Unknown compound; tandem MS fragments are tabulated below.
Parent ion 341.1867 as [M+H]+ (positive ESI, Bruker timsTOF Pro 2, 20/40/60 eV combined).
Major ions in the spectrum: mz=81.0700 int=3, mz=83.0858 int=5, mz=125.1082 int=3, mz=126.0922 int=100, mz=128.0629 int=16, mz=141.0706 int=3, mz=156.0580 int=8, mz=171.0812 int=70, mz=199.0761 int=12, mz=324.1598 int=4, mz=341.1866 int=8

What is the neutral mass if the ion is [M+H]+? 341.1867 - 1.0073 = 340.1794 Da.
We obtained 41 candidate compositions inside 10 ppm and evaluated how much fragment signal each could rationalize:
C13H24N8OS +0.1 ppm, 100%
C11H26FN6O3P +1.8 ppm, 99%
C20H24N2O3 +2.1 ppm, 100%
C15H22F2N6O -8.5 ppm, 98%
Fragment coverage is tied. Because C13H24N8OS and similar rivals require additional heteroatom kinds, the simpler C20H24N2O3 is chosen (+2.1 ppm; RDBE 10).
Identify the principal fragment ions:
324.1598 C20H22NO3+, loss of ammonia (H3N)
199.0761 C13H11O2+, loss of C7H14N2O
171.0812 C12H11O+, loss of C8H14N2O2
156.0580 C11H8O+, loss of C9H17N2O2
128.0629 C10H8+, loss of C10H17N2O3
126.0922 C7H12NO+, loss of C13H13NO2
83.0858 C6H11+, loss of C14H14N2O3
Fragments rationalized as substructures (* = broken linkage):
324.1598 *C(=O)C1CCCC(NC(=O)Cc2cccc3ccc(OC)cc23)C1
199.0761 *C(=O)Cc1cccc2ccc(OC)cc12
171.0812 *Cc1cccc2ccc(OC)cc12
156.0580 *c1cccc2ccc(OC)cc12
Conclusion: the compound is COc1ccc2cccc(CC(=O)NC3CCCC(C(N)=O)C3)c2c1, formula C20H24N2O3.
